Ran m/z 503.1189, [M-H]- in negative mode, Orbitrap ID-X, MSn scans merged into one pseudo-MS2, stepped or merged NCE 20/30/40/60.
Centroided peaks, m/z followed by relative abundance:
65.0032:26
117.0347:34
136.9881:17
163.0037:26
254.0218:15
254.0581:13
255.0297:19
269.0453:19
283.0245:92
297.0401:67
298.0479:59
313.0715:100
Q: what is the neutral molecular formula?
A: C24H24O12
Q: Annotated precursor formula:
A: C24H23O12-
Q: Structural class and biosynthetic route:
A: Shikimates and Phenylpropanoids > Flavonoids > Flavones
Q: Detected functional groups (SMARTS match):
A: ester; phenol; alcohol; methoxy; glycoside; benzene ring
Q: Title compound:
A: Comanthosid A
Q: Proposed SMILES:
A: COC(=O)C1OC(Oc2cc3oc(-c4ccc(OC)cc4)cc(=O)c3c(O)c2OC)C(O)C(O)C1O
